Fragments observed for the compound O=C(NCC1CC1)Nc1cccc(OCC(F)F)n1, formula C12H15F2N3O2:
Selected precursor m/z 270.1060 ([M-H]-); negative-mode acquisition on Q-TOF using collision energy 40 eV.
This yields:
major (>30%):
92.0147 [C5H2NO-] 133.0417
moderate (5-30%):
109.0405 [C5H5N2O-] 153.0460
minor (<5%):
153.0499 173.0529 [C7H7F2N2O-] 105.0457 [C6H5N2-] 91.0295 [C5H3N2-]
Collision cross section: 164.1
